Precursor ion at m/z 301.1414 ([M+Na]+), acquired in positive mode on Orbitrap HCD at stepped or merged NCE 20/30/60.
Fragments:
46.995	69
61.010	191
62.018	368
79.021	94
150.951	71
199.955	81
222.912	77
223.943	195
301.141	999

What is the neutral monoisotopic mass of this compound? 278.1518
Proposed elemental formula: C16H22O4
